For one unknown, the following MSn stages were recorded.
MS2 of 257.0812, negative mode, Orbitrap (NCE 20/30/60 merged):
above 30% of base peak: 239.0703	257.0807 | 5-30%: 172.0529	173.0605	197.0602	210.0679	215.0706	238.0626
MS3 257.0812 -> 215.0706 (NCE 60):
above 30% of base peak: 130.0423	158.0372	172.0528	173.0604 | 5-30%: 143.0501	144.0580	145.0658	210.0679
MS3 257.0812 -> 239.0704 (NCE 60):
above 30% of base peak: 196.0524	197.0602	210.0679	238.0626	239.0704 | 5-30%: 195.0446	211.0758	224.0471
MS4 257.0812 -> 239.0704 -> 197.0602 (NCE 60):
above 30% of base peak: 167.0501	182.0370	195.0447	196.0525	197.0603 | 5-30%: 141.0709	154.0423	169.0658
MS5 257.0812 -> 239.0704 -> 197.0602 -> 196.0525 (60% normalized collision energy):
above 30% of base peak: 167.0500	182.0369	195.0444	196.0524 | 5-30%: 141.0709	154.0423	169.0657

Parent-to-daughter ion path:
C15H13O4- -(C2H2O)-> C13H11O3-
C15H13O4- -(H2O)-> C15H11O3- -(C2H2O)-> C13H9O2- -(H)-> C13H8O2-
How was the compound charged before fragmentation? [M-H]-. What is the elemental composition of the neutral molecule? C15H14O4. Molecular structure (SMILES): CC(=O)c1c(O)cc2cccc3c2c1CC(C)(O)O3. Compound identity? Beijinchrome D. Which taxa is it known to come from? Nocardia beijingensis.
